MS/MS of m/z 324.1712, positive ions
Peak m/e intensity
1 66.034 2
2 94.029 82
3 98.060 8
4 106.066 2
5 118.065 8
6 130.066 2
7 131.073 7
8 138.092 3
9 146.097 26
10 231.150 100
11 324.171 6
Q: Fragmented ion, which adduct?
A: [M+H]+
Q: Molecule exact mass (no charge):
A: 323.1634
Q: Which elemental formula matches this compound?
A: C19H21N3O2
Q: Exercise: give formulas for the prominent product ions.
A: 231.150 C14H19N2O+; 146.097 C10H12N+; 138.092 C8H12NO+; 131.073 C9H9N+; 118.065 C8H8N+; 98.060 C5H8NO+; 94.029 C5H4NO+
Q: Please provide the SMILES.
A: O=C1CCCN1CCC1CN(C(=O)c2cc[nH]c2)c2ccccc21
Q: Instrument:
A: Bruker timsTOF Pro 2
Q: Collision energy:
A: stepped 20/40/60 eV
Q: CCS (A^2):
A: 168.5
